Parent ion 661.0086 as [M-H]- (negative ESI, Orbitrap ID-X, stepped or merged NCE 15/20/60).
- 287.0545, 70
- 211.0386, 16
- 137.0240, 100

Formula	C27H22N2O10S4
Fragments	137.0240 C7H5O3-
Rdbe	18
Class	Diphenylethers
Groups	ester, lactam, aldehyde, phenol, alcohol, methoxy, benzene ring
Name	Secoemestrin C
Smiles	COc1ccc(C(=O)OC2C=COC=C3C2N2C(=O)C4SSSSC2(C(=O)N4C)C3O)cc1Oc1cc(C=O)ccc1O
Reported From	Aspergillus foveolatus
